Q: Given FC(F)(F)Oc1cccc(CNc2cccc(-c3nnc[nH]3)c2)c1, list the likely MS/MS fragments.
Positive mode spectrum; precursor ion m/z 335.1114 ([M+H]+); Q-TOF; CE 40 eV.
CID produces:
109.0453 14.8
133.0640 21.4
160.0749 66.5
173.0828 41.6
175.0368 100.0
180.0813 13.8
207.0906 15.1
222.1036 9.2
234.0910 13.1
247.0986 21.9
249.1139 17.0
335.1127 10.8
